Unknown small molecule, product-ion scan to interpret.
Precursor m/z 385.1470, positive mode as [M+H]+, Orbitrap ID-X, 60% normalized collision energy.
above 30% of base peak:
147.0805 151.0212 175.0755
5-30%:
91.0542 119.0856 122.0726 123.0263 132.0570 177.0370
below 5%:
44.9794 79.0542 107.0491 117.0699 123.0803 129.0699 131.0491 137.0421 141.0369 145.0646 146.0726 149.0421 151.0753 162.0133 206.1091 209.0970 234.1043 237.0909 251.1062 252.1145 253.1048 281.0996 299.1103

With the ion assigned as [M+H]+, the free molecule has mass 385.1470 - 1.0073 = 384.1397.
Mass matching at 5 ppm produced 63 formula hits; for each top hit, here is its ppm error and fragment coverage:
C13H26FN4O4PS +0.2 ppm, 96%
C22H24O4S +0.5 ppm, 100%
C15H24N6O2S2 -1.3 ppm, 96%
C19H25FO5S -2.5 ppm, 96%
C17H25ClN4O2S +2.7 ppm, 98%
Formula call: C22H24O4S | +0.5 ppm | RDBE 11
Fragments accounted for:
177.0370 C10H9OS+, loss of C12H16O3
175.0755 C11H11O2+, loss of C11H14O2S
151.0212 C8H7OS+, loss of C14H18O3
147.0805 C10H11O+, loss of C12H14O3S
119.0856 C9H11+, loss of C13H14O4S
Q: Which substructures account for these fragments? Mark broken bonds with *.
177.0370 *C=CC(=O)c1ccc(SC)cc1
175.0755 *Oc1c(C)cc(C=CC(*)=O)cc1C
151.0212 *C(=O)c1ccc(SC)cc1
147.0805 *C=Cc1cc(C)c(O*)c(C)c1
Compound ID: Elafibranor; molecular formula C22H24O4S; SMILES c1cc(C(=O)C=Cc2cc(C)c(OC(C)(C)C(=O)O)c(C)c2)ccc1SC
Chemical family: Linear 1,3-diarylpropanoids / Chalcones and dihydrochalcones
